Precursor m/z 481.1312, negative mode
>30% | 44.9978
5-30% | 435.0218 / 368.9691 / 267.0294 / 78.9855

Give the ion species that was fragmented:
[M+HCOO]-
What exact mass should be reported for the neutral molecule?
436.1336
Identify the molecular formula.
C20H25ClN4O3S
Fragment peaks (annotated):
78.9855 CH3O2S-
What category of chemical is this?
Piperazines
Annotated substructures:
amide, sulfone, pyridine, piperazine, aryl chloride
Write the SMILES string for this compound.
Cc1cnc(-c2cc(N3CCN(C(=O)CCS(C)(=O)=O)CC3)ncc2Cl)c(C)c1
Instrument:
Orbitrap ID-X
Energy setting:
NCE 20
